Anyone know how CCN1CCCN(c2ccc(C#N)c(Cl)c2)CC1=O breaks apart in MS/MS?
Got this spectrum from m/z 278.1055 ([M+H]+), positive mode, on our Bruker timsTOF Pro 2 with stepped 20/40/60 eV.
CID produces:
(72.082 6) (100.019 3) (116.050 3) (117.058 3) (129.045 3) (135.995 6)
(143.061 19) (163.006 13) (164.010 11) (179.038 100) (193.053 4) (250.111 2)
